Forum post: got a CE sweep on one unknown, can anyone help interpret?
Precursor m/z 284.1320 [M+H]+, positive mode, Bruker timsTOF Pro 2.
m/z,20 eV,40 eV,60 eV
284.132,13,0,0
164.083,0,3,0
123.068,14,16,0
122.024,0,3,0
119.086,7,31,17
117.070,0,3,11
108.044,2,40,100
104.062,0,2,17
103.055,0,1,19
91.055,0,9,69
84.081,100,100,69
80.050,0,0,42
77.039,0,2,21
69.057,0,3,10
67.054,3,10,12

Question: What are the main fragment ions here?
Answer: 119.086 C9H11+; 117.070 C9H9+; 104.062 C8H8+; 103.055 C8H7+; 84.081 C5H10N+; 80.050 C5H6N+; 77.039 C6H5+; 69.057 C4H7N+
Question: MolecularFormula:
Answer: C14H21NO3S
Question: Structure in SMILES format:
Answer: C1CCC(CNS(=O)(=O)c2c(C)cc(C)cc2C)O1
Question: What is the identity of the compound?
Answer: 2,4,6-trimethyl-N-[(oxolan-2-yl)methyl]benzene-1-sulfonamide
